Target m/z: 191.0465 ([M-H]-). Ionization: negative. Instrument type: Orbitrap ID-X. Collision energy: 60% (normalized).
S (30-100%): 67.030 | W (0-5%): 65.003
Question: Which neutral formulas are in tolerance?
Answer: C9H8N2O3 (+1.5 ppm), C7H10F2N2S (+2.6 ppm), C6H9FN2O4 (-4.5 ppm)
Question: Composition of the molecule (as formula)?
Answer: C9H8N2O3
Question: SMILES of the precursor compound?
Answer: O=C(O)c1ccc(Cn2cccn2)o1
